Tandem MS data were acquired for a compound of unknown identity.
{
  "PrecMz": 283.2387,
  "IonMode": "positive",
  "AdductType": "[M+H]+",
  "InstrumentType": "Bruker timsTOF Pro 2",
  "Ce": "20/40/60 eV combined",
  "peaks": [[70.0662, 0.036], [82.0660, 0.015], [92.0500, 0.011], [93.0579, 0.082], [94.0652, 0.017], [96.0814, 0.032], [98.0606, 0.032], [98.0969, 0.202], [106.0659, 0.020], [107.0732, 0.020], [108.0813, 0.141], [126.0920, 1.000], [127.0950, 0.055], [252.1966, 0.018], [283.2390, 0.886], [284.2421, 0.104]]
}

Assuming [M+H]+, subtracting the adduct gives 283.2387 - 1.0073 = 282.2314 Da for the neutral.
2 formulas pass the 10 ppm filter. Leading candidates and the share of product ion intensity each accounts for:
C16H30N2O2 +2.5 ppm, 89%
C9H27FN8O +7.9 ppm, 7%
Preferred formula C16H30N2O2 -- +2.5 ppm, RDBE 3, strongest fragment support.
The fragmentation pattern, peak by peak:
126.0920 C7H12NO+, loss of C9H19NO
108.0813 C7H10N+, loss of C9H21NO2
98.0969 C6H12N+, loss of C10H19NO2
98.0606 C5H8NO+, loss of C11H23NO
96.0814 C6H10N+, loss of C10H21NO2
93.0579 C6H7N+, loss of C10H24NO2
70.0662 C4H8N+, loss of C12H23NO2
Likely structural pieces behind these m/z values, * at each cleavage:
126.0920 *C(=O)C1CCN(C)CC1
98.0969 *C1CCN(C)CC1
96.0814 *C1CCN(C)CC1
Our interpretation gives 1-(1-methylpiperidine-4-carbonyl)-4-propoxyazepane (C16H30N2O2): CCCOC1CCCN(C(=O)C2CCN(C)CC2)CC1
